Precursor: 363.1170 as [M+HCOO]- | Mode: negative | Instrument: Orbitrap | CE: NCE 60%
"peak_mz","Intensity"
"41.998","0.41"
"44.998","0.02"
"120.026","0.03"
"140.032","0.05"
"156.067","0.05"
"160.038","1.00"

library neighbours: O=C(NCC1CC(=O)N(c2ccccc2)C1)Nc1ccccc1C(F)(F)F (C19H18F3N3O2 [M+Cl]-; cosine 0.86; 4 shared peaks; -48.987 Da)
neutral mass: 318.1191
candidate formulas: C12H14N8O3 (-0.3 ppm), C14H17F3N2O3 (-1.0 ppm), C9H15FN8O4 (-3.9 ppm); 29 CHNOPSFCl formulas within 5 ppm
formula: C14H17F3N2O3
smiles: O=C(NCC1(O)CCOCC1)Nc1ccccc1C(F)(F)F
